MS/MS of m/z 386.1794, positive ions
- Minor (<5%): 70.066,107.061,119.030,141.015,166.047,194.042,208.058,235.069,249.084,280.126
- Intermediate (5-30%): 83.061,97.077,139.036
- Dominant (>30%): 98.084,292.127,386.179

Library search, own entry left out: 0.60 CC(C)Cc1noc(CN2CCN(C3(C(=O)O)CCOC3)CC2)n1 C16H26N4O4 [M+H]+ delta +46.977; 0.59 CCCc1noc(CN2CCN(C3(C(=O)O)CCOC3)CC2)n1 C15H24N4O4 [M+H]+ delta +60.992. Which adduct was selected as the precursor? [M+H]+. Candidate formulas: C15H33ClN3O2PS (+0.4 ppm), C20H21F2N5O (+1.8 ppm), C22H27NO3S (+2.5 ppm), C16H29F2NO5S (-3.4 ppm), C12H22F3N7O4 (+9.3 ppm); 76 CHNOPSFCl formulas within 10 ppm. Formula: C20H21F2N5O. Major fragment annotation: 292.127 C15H16F2N3O+, 280.126 C14H16F2N3O+, 98.084 C5H10N2+, 97.077 C5H9N2+, 83.061 C4H7N2+. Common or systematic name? 2-[2-(4-{[2-(3,4-difluorophenyl)-1,3-oxazol-4-yl]methyl}piperazin-1-yl)ethyl]pyrazine. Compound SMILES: Fc1ccc(-c2nc(CN3CCN(CCc4cnccn4)CC3)co2)cc1F. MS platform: Bruker timsTOF Pro 2. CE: stepped 20/40/60 eV. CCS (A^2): 192.5.
